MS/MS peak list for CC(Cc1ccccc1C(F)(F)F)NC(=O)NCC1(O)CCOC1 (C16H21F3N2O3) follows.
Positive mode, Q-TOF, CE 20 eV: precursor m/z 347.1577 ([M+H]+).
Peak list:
71.050|4 "C4H7O+"; 83.050|7 "C5H7O+"; 100.076|30 "C5H10NO+"; 118.087|100 "C5H12NO2+"; 164.088|3; 204.100|4 "C10H13F3N+"; 329.148|9 "C16H20F3N2O2+"; 347.159|26 "C16H22F3N2O3+"
CCS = 172.7
